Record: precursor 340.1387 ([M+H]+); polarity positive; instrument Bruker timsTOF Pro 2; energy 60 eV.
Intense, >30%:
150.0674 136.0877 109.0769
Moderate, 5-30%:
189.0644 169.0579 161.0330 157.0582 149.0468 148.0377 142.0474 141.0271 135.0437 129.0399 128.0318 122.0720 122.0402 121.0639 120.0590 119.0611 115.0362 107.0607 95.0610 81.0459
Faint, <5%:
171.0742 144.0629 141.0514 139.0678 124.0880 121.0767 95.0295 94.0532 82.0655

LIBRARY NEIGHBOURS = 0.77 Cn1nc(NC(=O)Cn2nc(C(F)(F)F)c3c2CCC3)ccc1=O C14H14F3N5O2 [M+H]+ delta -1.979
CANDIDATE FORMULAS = C15H16F3N5O (+2.1 ppm), C13H22FNO8 (-4.5 ppm), C14H24ClF2N3S (-9.8 ppm); 49 CHNOPSFCl formulas within 10 ppm
FORMULA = C15H16F3N5O
FRAGMENTS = 189.0644 C8H8F3N2+, 161.0330 C6H4F3N2+, 150.0674 C7H8N3O+
SMILES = CCc1ncc(NC(=O)Cn2nc(C(F)(F)F)c3c2CCC3)cn1
